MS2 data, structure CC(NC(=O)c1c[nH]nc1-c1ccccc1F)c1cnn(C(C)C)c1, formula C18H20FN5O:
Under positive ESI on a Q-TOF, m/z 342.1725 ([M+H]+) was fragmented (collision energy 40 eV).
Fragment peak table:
[68.0503,2.4]
[95.0608,100.0]
[137.1077,10.1]
[163.0671,5.0]
[189.0462,42.0]
[206.0727,15.9]
CCS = 182.3
